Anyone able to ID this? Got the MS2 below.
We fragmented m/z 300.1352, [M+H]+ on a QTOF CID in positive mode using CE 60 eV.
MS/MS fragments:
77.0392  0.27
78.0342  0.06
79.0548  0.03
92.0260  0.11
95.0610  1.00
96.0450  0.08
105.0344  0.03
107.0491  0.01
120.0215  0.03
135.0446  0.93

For [M+H]+ the neutral molecule weighs 300.1352 - 1.0073 = 299.1279.
Filtering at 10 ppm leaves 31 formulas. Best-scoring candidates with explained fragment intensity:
C13H18FN3O4 -0.7 ppm, 100%
C9H17N9OS +0.8 ppm, 100%
C16H17N3O3 +3.1 ppm, 100%
Tie-break: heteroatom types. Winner C16H17N3O3 (+3.1 ppm, RDBE 10); runner-up C13H18FN3O4 needs more element kinds.
Key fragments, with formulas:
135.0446 C8H7O2+, loss of C8H11N3O; methylenedioxybenzyl or methoxybenzoyl
105.0344 C7H5O+, loss of C9H13N3O2; benzoyl
95.0610 C5H7N2+, loss of C11H11NO3
79.0548 C6H7+, loss of C10H11N3O3
78.0342 C5H4N+, loss of C11H14N2O3
77.0392 C6H5+, loss of C10H13N3O3; phenyl
Which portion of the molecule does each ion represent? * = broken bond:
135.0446 *C(=O)c1ccccc1OC
105.0344 *c1ccccc1OC
95.0610 *Nc1ccncc1
79.0548 *c1ccccc1*
The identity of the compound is COc1ccccc1C(=O)NCCC(=O)Nc1ccncc1, formula C16H17N3O3.
